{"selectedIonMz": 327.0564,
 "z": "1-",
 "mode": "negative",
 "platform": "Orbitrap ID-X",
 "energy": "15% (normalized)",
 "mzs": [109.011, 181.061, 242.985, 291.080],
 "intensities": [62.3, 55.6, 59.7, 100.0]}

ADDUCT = [M+Cl]-
FORMULA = C14H16N2O3S
RDBE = 8
SMILES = O=C1CCC(NC(=O)CCSc2ccccc2)C(=O)N1
